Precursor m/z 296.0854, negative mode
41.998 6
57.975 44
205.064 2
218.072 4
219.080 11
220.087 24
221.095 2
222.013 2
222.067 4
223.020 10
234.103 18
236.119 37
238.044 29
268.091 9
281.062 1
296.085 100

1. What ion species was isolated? [M-H]-
2. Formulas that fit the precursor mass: C18H16ClNO (+2.1 ppm), C16H15N3OS (-3.1 ppm), C11H18F2NO4P (-5.0 ppm); 21 CHNOPSFCl formulas within 5 ppm
3. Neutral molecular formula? C16H15N3OS
4. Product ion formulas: 268.091 C15H14N3S-; 238.044 C13H8N3S-; 236.119 C15H14N3-; 234.103 C15H12N3-; 223.020 C12H5N3S-; 220.087 C14H10N3-; 219.080 C14H9N3-; 57.975 CNS-
5. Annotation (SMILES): n1(C)c(C#N)ccc1-c1ccc2c(c1)C(C)(C)OC(=S)N2
6. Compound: Tanaproget
7. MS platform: Orbitrap ID-X
8. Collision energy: NCE 20/30/60 merged
